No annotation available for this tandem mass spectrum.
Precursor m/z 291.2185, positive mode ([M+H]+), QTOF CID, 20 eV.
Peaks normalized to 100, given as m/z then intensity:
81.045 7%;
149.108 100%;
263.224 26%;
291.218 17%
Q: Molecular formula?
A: C16H26N4O
Q: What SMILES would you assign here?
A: CC(C)C1C(=O)NCCN1Cc1ccn(C2CCCC2)n1
Q: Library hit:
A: 4-[(1-cyclopentyl-1H-pyrazol-3-yl)methyl]-3-(propan-2-yl)piperazin-2-one
